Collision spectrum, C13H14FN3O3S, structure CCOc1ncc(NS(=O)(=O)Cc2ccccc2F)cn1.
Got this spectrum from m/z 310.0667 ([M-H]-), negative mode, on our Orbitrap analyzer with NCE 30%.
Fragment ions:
strong (>30%): 201.0203 [C6H7N3O3S-] 242.0925 310.0657 [C13H13FN3O3S-]
medium (5-30%): 79.9567 [O3S-] 137.0587 [C6H7N3O-]
weak (<5%): 44.9977 171.9814 [C4H2N3O3S-] 213.0536 281.0265 [C11H8FN3O3S-]
